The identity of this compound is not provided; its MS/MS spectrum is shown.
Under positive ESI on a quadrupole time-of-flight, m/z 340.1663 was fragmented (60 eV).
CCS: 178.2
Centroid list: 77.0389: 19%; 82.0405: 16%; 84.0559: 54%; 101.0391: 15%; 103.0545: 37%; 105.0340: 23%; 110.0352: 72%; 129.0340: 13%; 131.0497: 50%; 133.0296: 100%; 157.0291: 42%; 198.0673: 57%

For [M+H]+ the neutral molecule weighs 340.1663 - 1.0073 = 339.1590.
Against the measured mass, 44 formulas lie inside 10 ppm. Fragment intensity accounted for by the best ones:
C12H21N9OS +0.1 ppm, 89%
C19H21N3O3 +2.2 ppm, 100%
C14H22ClN7O +4.7 ppm, 89%
On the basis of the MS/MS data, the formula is C19H21N3O3 (+2.2 ppm; 11 rings and double bonds).
Fragment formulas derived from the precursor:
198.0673 C11H8N3O+, loss of C8H14O2
133.0296 C8H5O2+, loss of C11H17N3O
131.0497 C9H7O+, loss of C10H15N3O2
110.0352 C4H4N3O+, loss of C15H18O2
84.0559 C3H6N3+, loss of C16H16O3
Identification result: N-(1-cyclohexyl-1H-pyrazol-5-yl)-2-(3-oxo-1,3-dihydro-2-benzofuran-1-yl)acetamide (C19H21N3O3) with SMILES c1(NC(=O)CC2OC(=O)c3ccccc32)ccnn1C1CCCCC1.
